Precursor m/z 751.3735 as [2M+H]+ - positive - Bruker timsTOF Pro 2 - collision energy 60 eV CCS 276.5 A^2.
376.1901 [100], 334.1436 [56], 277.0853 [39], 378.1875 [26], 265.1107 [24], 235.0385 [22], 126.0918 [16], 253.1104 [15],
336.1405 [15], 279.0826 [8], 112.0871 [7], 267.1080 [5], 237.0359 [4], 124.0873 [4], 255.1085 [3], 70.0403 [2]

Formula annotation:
C19H26ClN5O
Inferred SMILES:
CC1CCCCN1C(=O)c1ccc(NCc2ncnn2C(C)C)cc1Cl
